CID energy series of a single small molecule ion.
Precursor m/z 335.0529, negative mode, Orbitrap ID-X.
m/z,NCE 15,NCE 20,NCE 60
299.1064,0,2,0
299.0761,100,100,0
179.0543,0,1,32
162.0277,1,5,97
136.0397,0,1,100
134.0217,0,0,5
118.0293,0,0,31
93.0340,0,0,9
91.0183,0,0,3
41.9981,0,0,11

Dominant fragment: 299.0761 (C12H10F3N4O2-) at low energy, 136.0397 (C7H6NO2-) at high energy.
{"adduct": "[M+Cl]-", "fragments": "299.0761 C12H10F3N4O2-; 179.0543 C5H6F3N4-; 162.0277 C5H3F3N3-; 136.0397 C7H6NO2-; 118.0293 C7H4NO-; 41.9981 CNO-", "formula": "C12H11F3N4O2", "smiles": "CC(NC(=O)c1ccccc1O)c1nc(C(F)(F)F)n[nH]1"}
